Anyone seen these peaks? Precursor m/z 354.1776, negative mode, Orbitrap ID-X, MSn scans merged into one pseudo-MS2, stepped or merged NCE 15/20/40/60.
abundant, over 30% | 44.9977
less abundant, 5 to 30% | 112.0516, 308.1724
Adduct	[M+HCOO]-
Neutral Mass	309.1801
Candidate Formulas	C9H24ClN9O (+0.5 ppm), C12H25F2N5S (-1.5 ppm), C13H27NO7 (+2.1 ppm), C14H23N5O3 (-2.2 ppm); 6 CHNOPSFCl formulas within 5 ppm
Formula	C14H23N5O3
Groups	methoxy, urea, pyrrolidine
Smiles	COCc1cn(C2CCN(C(=O)NC3CCOCC3)C2)nn1
